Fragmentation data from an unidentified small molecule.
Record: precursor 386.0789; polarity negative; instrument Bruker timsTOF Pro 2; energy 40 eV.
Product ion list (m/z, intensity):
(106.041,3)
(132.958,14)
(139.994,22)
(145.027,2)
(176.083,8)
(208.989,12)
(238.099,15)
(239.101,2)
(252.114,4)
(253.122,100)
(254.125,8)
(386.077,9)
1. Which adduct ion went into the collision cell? [M-H]-
2. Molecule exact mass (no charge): 387.0864
3. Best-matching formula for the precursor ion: C16H15F3N3O3S-
4. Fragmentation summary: 253.122 C15H15N3O-; 252.114 C15H14N3O-; 238.099 C14H12N3O-; 208.989 C7H4F3O2S-; 176.083 C9H10N3O-; 132.958 CF3O2S-; 106.041 C5H4N3-
5. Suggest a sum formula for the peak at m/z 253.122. C15H15N3O-
6. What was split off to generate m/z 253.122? CF3O2S
7. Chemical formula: C16H16F3N3O3S
8. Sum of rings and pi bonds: 9
9. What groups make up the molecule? amide; benzene ring; pyrimidine; trifluoromethyl
10. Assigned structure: Cc1cc(NC(=O)c2ccc(S(=O)(=O)C(F)(F)F)cc2)nc(C(C)C)n1
11. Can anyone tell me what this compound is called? N-[6-methyl-2-(propan-2-yl)pyrimidin-4-yl]-4-trifluoromethanesulfonylbenzamide
